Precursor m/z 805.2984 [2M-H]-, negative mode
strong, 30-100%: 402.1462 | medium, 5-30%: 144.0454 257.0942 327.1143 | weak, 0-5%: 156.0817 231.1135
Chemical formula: C23H21N3O4. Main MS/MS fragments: 402.1462 C23H20N3O4-, 327.1143 C21H15N2O2-, 144.0454 C9H6NO-. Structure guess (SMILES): O=C1COCC(CC2CN(C(=O)c3c[nH]c(=O)c4ccccc34)c3ccccc32)N1. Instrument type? Bruker timsTOF Pro 2. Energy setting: 60 eV. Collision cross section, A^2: 274.0.
